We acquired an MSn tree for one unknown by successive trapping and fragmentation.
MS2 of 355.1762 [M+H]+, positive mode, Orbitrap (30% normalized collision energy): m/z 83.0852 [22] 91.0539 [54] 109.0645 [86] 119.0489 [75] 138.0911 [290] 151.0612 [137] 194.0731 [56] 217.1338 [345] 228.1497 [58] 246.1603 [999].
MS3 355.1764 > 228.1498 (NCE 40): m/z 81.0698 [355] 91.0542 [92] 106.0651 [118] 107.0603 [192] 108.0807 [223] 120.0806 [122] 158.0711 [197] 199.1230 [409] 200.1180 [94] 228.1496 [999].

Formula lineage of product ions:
C19H23N4O3+ -(C5H5NO3)-> C14H18N3+
{"formula": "C19H22N4O3", "smiles": "Cc1oncc1C(=O)Nc1ccc(NC(=O)C2CC23CCNCC3)cc1"}
